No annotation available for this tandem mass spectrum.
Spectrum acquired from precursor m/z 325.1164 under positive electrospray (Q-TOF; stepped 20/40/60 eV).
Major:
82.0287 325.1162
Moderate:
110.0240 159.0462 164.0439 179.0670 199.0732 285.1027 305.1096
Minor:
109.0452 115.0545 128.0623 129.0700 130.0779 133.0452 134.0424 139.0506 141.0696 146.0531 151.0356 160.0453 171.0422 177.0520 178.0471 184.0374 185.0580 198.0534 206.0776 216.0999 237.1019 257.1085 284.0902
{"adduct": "[M+H]+", "neutral_mass": "324.1086", "fragments": "305.1096 C16H15F2N2O2+, 199.0732 C11H10F3+, 179.0670 C11H9F2+, 110.0240 C5H4NO2+, 82.0287 C4H4NO+", "neutral_losses": "FH (hydrogen fluoride) to 305.1096", "formula": "C16H15F3N2O2", "rdbe": "9", "smiles": "Cc1cc(C(=O)N2CCC(c3cccc(C(F)(F)F)c3)C2)on1"}
